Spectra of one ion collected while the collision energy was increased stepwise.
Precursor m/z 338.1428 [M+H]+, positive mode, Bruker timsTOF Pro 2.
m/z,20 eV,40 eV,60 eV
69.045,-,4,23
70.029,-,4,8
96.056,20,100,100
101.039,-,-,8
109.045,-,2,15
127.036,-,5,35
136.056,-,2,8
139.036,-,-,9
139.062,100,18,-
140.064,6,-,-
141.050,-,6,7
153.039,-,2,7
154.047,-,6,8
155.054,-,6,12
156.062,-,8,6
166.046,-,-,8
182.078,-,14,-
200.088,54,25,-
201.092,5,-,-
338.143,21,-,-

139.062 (C5H7N4O+) dominates at low energy and 96.056 (C4H6N3+) at high energy.
So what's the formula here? C15H17F2N5O2. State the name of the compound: 2-(3,4-difluorophenyl)-N-[(1-methyl-1H-1,2,4-triazol-3-yl)methyl]morpholine-4-carboxamide. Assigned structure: Cn1cnc(CNC(=O)N2CCOC(c3ccc(F)c(F)c3)C2)n1.
